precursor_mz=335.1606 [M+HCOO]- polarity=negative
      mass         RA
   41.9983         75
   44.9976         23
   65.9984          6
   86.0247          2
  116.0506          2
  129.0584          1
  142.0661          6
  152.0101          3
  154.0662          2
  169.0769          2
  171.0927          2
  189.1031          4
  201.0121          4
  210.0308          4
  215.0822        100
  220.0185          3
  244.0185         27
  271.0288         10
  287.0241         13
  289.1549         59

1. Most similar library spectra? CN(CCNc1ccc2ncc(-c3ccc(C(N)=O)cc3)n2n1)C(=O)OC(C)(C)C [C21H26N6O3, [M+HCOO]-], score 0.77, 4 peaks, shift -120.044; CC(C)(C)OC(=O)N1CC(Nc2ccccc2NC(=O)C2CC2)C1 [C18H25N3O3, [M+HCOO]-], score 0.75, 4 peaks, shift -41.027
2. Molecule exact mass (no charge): 290.1630
3. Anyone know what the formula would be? C16H22N2O3
4. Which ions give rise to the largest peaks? 289.1549 C16H21N2O3-; 215.0822 C12H11N2O2-; 142.0661 C10H8N-; 44.9976 CHO2-; 41.9983 CNO-
5. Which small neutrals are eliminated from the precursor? CH2O2 (formic acid from the adduct) to 289.1549
6. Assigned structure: CC(C)(C)OC(=O)NC(CO)Cc1c[nH]c2ccccc12
7. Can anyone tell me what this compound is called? Boc-d-tryptophanol
8. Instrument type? Orbitrap ID-X, MSn scans merged into one pseudo-MS2
9. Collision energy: merged NCE 15/20/40/60
